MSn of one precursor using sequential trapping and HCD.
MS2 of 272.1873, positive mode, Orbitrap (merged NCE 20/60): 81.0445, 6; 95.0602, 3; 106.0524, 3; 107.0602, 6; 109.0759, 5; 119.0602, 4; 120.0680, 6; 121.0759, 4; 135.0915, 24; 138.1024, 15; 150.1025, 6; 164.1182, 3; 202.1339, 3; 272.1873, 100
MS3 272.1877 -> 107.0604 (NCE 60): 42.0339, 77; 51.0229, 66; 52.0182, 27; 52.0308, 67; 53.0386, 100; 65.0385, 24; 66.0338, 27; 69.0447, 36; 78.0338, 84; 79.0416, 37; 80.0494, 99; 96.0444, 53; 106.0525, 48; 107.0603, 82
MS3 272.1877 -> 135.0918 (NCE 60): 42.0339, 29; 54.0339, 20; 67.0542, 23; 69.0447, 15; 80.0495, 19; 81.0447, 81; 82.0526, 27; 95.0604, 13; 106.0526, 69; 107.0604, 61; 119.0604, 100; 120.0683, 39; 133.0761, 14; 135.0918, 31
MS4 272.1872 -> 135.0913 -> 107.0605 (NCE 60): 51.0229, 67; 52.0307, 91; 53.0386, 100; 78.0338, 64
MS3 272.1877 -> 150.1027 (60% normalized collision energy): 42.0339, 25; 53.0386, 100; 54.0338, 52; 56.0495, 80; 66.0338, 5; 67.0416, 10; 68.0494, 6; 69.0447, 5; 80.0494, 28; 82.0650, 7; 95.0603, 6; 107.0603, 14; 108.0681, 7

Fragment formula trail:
C15H22N5+ -(C9H15N3)-> C6H7N2+
C15H22N5+ -(C7H11N3)-> C8H11N2+ -(C2H4)-> C6H7N2+
C15H22N5+ -(C7H10N2)-> C8H12N3+
Question: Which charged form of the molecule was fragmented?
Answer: [M+H]+
Question: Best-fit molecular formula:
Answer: C15H21N5
Question: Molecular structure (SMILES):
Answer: CCc1cc(N2CCC(c3ncc[nH]3)CC2)nc(C)n1
Question: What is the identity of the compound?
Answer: 4-ethyl-6-[4-(1H-imidazol-2-yl)piperidin-1-yl]-2-methylpyrimidine
